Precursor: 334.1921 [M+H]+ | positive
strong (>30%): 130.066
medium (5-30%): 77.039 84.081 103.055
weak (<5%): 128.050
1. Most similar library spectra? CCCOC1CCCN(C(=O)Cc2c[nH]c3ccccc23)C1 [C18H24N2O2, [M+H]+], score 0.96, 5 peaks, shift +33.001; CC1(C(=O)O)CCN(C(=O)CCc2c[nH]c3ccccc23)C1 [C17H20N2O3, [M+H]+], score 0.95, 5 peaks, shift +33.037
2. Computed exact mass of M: 333.1841
3. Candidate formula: C21H23N3O
4. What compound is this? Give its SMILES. O=C(Cc1c[nH]c2ccccc12)N1CCC(Nc2ccccc2)CC1
5. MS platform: Bruker timsTOF Pro 2
6. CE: 60 eV
7. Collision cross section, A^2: 174.2
